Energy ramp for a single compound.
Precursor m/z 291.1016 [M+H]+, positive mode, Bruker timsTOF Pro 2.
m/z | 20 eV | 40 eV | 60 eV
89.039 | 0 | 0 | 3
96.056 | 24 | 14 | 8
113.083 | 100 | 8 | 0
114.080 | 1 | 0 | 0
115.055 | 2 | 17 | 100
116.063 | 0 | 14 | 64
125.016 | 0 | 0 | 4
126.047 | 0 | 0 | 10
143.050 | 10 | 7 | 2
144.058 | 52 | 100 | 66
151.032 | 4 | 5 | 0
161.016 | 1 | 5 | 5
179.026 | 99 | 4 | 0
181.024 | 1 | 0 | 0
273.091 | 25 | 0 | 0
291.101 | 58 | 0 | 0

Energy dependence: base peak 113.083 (C4H9N4+) at low CE -> 115.055 (C9H7+) at high CE.
FORMULA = C14H15ClN4O
SMILES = c1cc(Cl)ccc1C1CC1C(=O)NCc1n[nH]c(C)n1
